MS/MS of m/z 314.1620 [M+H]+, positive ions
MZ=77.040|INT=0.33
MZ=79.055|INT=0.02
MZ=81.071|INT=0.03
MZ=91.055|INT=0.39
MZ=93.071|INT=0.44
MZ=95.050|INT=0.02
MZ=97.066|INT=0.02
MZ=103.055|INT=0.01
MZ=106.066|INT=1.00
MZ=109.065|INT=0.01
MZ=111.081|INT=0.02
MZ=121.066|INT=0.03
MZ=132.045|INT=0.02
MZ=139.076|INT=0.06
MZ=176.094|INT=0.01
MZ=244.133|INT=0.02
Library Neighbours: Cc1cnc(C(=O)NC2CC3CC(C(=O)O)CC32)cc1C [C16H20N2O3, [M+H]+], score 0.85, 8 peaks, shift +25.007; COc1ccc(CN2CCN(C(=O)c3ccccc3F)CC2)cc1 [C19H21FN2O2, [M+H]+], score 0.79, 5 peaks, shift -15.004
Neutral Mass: 313.1539
Formula: C16H19N5O2
Fragments: 106.066 C7H8N+, 93.071 C7H9+, 91.055 C7H7+
Rdbe: 10
Smiles: O=C(Nc1ccc(Cc2nnn[nH]2)cc1)C1CC12CCOCC2
Instrument: Bruker timsTOF Pro 2
Collision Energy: 40 eV
Ccs: 182.2
